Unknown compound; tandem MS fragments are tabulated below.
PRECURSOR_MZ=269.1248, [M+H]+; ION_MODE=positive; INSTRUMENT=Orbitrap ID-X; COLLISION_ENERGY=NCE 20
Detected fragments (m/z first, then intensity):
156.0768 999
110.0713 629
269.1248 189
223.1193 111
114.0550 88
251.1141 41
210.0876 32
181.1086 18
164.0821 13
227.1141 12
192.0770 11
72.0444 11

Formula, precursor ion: C11H17N4O4+
Determine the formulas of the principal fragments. 223.1193 C10H15N4O2+, 156.0768 C6H10N3O2+, 110.0713 C5H8N3+
Which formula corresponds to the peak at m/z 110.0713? C5H8N3+
Which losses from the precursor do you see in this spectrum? CH2O2 (formic acid (or H2O + CO)) to 223.1193
Formula: C11H16N4O4
Superclass/class: Organic acids and derivatives > Peptidomimetics > Hybrid peptides
functional_groups: carboxylic acid, amide, imidazole
Structure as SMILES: n1c[nH]c(CC(NC(=O)CCNC(C)=O)C(=O)O)c1
Give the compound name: Acetylcarnosine
